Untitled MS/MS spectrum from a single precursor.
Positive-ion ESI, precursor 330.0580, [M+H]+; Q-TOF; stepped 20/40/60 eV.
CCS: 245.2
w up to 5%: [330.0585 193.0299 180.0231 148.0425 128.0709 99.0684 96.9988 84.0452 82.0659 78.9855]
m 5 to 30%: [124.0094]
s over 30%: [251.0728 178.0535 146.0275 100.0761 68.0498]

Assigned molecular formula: C12H15N3O4S2
Deduced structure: COC1CC(c2nc(-c3cccs3)no2)N(S(C)(=O)=O)C1
